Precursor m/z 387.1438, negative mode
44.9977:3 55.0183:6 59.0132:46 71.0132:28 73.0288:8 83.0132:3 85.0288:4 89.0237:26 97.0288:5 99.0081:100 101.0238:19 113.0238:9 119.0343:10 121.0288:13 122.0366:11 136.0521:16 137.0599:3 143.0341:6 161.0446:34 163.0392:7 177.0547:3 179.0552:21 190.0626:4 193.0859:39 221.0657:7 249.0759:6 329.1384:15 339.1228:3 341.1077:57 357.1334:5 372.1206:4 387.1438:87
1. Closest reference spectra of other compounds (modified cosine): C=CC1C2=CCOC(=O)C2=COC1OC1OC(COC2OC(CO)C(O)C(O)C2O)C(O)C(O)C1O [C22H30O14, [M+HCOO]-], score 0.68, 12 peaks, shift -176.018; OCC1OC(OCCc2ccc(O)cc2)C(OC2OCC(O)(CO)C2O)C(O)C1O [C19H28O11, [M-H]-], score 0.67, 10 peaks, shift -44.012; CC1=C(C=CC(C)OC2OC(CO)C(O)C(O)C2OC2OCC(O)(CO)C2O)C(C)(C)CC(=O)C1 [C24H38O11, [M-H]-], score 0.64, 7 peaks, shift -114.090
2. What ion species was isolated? [M-H]-
3. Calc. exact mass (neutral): 388.1522
4. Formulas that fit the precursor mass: C12H23F3N6O3S (+1.6 ppm), C11H22F2N6O7 (-1.9 ppm), C21H24O7 (-2.9 ppm), C16H26FN4O2PS (+3.3 ppm), C9H22ClF5N8O (-3.7 ppm); 60 CHNOPSFCl formulas within 5 ppm
5. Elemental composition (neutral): C21H24O7
6. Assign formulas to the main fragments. 329.1384 C19H21O5-; 193.0859 C11H13O3-; 136.0521 C8H8O2-; 101.0238 C4H5O3-; 99.0081 C4H3O3-; 89.0237 C3H5O3-; 71.0132 C3H3O2-; 59.0132 C2H3O2-
7. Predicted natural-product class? Shikimates and Phenylpropanoids / Lignans / Dibenzylbutyrolactone lignans
8. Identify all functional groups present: lactone, phenol, alcohol, methoxy, benzene ring
9. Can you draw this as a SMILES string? COc1cc(CC2(O)C(=O)OCC2Cc2ccc(OC)c(OC)c2)ccc1O
10. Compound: Trachelogenin
11. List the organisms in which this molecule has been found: Ipomoea cairica, Trachelospermum axillare, Trachelospermum asiaticum and 2 more
12. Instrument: Orbitrap ID-X
13. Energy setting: stepped or merged NCE 20/30/60
